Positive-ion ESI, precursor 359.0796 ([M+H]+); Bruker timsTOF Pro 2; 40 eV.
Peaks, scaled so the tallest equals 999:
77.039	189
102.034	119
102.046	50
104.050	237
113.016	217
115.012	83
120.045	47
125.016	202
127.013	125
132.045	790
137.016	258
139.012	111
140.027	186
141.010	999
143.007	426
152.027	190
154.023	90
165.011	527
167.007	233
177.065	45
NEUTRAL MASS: 358.0720
PRECURSOR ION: C18H16ClN2O4+
FRAGMENTS: 165.011 C9H6ClO+; 137.016 C8H6Cl+; 132.045 C8H6NO+
DIAGNOSTIC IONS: 125.016 = chlorobenzyl; 77.039 = phenyl
FORMULA: C18H15ClN2O4
RDBE: 12
GROUPS: carboxylic acid; amide; nitrile; benzene ring; aryl chloride
SMILES: N#Cc1ccc(OCC(=O)NC(CC(=O)O)c2ccccc2Cl)cc1
